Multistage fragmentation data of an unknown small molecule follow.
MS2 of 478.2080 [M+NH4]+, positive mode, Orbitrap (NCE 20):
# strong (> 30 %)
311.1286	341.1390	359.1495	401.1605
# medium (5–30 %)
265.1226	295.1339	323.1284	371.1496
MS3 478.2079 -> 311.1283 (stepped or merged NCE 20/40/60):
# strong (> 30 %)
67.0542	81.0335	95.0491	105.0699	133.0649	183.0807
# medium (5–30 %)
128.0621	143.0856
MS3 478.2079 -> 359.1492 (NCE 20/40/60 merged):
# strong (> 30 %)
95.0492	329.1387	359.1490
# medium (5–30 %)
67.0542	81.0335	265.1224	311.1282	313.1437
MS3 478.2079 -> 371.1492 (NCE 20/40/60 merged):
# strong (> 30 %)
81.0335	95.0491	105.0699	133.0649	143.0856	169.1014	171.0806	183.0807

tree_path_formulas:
C24H32NO9+ -(C5H13NO5)-> C19H19O4+
C24H32NO9+ -(C4H9NO3)-> C20H23O6+
C24H32NO9+ -(C3H9NO3)-> C21H23O6+
Composition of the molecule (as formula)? C24H28O9
Enter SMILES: CC(=O)OCC12C(=O)CC(C)C3(CC(c4ccoc4)OC3=O)C1CCC(OC(C)=O)C21CO1
Which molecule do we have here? Teucryeminone
What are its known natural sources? Teucrium yemense, Teucrium brevifolium
